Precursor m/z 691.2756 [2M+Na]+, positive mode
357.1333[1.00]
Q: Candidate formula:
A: C19H18N4O2
Q: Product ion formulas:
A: 357.1333 C19H18N4NaO2+
Q: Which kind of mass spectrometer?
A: Bruker timsTOF Pro 2
Q: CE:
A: 40 eV
Q: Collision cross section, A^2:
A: 249.1
